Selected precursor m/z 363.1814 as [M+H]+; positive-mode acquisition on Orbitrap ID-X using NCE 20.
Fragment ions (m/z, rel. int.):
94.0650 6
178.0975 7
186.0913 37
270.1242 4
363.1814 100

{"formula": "C21H22N4O2", "smiles": "o1c(C2CCCN(C(=O)c3cc(C)nc(C4CC4)n3)C2)nc2ccccc12"}
